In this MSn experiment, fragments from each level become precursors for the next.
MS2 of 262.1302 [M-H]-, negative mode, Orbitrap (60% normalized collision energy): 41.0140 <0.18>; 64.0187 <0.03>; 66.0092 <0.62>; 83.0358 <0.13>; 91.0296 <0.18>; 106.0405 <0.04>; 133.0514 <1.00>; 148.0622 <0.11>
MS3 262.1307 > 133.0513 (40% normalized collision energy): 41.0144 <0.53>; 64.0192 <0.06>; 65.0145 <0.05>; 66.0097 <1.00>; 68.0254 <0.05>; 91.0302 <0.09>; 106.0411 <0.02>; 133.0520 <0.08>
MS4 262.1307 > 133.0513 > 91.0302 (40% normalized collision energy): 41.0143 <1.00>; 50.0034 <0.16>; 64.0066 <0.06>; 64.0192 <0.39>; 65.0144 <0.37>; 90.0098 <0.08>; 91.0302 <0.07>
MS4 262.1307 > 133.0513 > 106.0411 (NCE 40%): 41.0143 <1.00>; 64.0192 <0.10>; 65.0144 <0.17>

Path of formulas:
C12H16N5O2- -(C6H11NO2)-> C6H5N4- -(CH2N2)-> C5H3N2-
C12H16N5O2- -(C6H11NO2)-> C6H5N4- -(CHN)-> C5H4N3-
Molecular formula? C12H17N5O2. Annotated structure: CCCCC(Nc1cc(C)nc2ncnn12)C(=O)O.
